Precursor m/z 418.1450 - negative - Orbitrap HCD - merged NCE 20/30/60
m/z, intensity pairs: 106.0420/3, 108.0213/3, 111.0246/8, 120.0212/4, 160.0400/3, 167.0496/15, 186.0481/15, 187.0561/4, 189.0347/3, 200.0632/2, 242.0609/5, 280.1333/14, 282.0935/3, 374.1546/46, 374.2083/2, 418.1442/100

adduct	[M-H]-
formula	C25H22FNO4
groups	carboxylic acid, amide, benzene ring, aryl fluoride
smiles	C1(CN(Cc2ccc(C(=O)O)cc2)C(=O)c2ccc(Oc3ccccc3F)cc2)CC1
